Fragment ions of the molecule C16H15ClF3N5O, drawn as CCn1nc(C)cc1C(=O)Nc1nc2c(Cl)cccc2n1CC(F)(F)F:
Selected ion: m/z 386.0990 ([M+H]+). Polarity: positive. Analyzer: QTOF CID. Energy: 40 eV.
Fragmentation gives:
mz;Intensity
83.061;41.1
109.040;31.7
111.092;100.0
137.072;12.6
250.036;16.0
276.015;48.1
358.069;3.9
386.099;3.1
Ion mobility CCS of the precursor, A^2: 186.8
